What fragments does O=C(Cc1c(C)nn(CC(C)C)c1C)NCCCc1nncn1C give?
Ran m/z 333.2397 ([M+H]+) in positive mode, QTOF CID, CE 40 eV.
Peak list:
109.077: 81 <C6H9N2+>; 124.087: 73 <C6H10N3+>; 137.072: 3 <C7H9N2O+>
141.114: 12 <C6H13N4+>; 165.139: 100 <C10H17N2+>; 193.134: 4 <C11H17N2O+>
CCS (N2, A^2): 189.4
